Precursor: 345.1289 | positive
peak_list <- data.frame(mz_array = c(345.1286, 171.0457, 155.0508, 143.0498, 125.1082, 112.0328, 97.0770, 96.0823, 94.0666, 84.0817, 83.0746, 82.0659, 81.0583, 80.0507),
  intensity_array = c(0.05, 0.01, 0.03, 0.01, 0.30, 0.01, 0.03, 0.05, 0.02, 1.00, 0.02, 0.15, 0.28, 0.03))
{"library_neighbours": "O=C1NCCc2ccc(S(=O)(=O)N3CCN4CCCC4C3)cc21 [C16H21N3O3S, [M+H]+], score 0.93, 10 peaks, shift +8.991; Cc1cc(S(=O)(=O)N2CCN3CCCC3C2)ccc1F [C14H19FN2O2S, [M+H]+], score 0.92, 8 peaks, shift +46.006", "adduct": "[M+H]+", "candidate_formulas": "C23H17FO2 (+1.1 ppm), C15H21FN2O4S (+3.0 ppm), C13H18F2N6OS (-4.3 ppm); 82 CHNOPSFCl formulas within 10 ppm", "formula": "C15H21FN2O4S", "fragments": "155.0508 C8H8FO2+, 125.1082 C7H13N2+, 97.0770 C5H9N2+, 96.0823 C6H10N+, 84.0817 C5H10N+, 82.0659 C5H8N+, 81.0583 C5H7N+", "groups": "methoxy; tertiary amine; sulfonamide; benzene ring; piperazine; pyrrolidine; aryl fluoride", "smiles": "COc1cc(F)c(S(=O)(=O)N2CCN3CCCC3C2)cc1OC", "instrument": "Bruker timsTOF Pro 2", "collision_energy": "40 eV", "ccs": "178.4"}
